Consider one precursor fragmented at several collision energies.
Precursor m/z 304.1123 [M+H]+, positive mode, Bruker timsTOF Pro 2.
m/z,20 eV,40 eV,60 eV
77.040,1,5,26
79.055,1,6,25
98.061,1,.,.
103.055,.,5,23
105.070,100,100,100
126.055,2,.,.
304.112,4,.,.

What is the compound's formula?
C15H17N3O2S
Output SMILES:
Cc1ccc(CSc2nnc(CN3CCCC3=O)o2)cc1
Assigned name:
1-[(5-{[(4-methylphenyl)methyl]sulfanyl}-1,3,4-oxadiazol-2-yl)methyl]pyrrolidin-2-one
